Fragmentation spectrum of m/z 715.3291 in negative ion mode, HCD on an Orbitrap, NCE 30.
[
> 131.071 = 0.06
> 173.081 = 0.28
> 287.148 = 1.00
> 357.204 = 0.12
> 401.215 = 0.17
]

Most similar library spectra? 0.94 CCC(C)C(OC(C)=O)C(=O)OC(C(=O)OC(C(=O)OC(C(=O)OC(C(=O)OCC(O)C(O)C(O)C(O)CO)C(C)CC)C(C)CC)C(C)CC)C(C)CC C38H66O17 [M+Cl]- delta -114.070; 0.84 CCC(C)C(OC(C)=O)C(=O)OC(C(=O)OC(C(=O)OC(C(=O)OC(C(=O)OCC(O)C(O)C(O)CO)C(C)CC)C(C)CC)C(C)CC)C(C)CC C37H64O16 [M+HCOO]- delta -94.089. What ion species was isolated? [M+Cl]-. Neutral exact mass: 680.3619. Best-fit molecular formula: C32H56O15. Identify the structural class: Depsipeptides. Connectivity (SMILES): C(=O)(OC(C(=O)OC(C(=O)OCC(O)C(O)C(O)C(O)CO)C(C)CC)C(C)CC)C(OC(=O)C(OC(C)=O)C(C)CC)C(C)CC.
